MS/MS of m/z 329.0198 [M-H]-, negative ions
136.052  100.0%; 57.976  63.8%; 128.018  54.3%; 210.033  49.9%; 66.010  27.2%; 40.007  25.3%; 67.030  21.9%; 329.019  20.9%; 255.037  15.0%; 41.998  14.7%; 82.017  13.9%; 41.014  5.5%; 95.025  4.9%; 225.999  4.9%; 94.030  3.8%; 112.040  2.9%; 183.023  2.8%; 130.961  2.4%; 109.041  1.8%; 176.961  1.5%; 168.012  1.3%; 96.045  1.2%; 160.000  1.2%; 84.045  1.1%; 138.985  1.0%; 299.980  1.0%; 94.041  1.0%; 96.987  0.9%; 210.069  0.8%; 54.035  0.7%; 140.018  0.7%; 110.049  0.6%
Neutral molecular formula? C11H14N4O2S3
Determine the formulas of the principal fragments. 128.018 C5H6NOS-, 94.030 C5H4NO-, 57.976 CNS-, 41.998 CNO-
Resolved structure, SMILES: CCSc1nnc(NC(=O)CSc2nc(C)c(C)o2)s1
Instrument: Orbitrap ID-X, MSn scans merged into one pseudo-MS2
Which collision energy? stepped or merged NCE 20/30/40/60
